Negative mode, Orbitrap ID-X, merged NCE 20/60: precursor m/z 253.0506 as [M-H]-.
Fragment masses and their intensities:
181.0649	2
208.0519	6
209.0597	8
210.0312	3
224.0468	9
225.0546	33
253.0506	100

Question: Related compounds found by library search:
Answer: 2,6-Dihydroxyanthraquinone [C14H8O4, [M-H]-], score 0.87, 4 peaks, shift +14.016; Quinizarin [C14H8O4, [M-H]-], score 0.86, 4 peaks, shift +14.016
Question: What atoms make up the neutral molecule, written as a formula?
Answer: C15H10O4
Question: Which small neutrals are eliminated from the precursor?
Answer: CO (carbon monoxide) to 225.0546
Question: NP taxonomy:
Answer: Polyketides / Polycyclic aromatic polyketides
Question: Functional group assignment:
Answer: ketone, phenol, benzene ring
Question: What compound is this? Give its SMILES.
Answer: Cc1c(O)cc2c(c1O)C(=O)c1ccccc1C2=O
Question: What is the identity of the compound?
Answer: Rubiadin
Question: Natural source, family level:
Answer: Rubiaceae
